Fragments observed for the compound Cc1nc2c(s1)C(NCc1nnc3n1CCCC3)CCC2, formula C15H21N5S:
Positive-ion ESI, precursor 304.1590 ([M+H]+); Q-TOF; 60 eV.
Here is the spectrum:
strong (>30%): 124.087 136.088 111.027
medium (5-30%): 77.039 152.053 67.055 82.041 78.047 153.114 96.057 82.065 150.039
Ion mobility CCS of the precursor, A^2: 169.9
